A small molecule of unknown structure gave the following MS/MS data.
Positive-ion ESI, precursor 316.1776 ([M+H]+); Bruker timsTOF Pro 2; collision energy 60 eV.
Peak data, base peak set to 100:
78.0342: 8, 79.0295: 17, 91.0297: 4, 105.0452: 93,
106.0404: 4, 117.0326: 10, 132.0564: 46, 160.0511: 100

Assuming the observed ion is [M+H]+, M is 316.1776 - 1.0073 = 315.1703 Da.
Searched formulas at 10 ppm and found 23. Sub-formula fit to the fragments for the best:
C13H22FN5O3 -1.1 ppm, 61%
C16H21N5O2 +2.5 ppm, 100%
C11H22ClN9 +5.2 ppm, 80%
C11H19F2N9 -9.0 ppm, 65%
Looks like C16H21N5O2 is the answer: fragments fit, +2.5 ppm, RDBE 9.
With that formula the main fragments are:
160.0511 C8H6N3O+, loss of C8H16N2O
132.0564 C7H6N3+, loss of C9H16N2O2
105.0452 C6H5N2+, loss of C10H17N3O2
91.0297 C5H3N2+, loss of C11H19N3O2
78.0342 C5H4N+, loss of C11H18N4O2
Match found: C16H21N5O2 / Cc1nn2cccnc2c1C(=O)N1CCN(C(=O)C(C)C)CC1
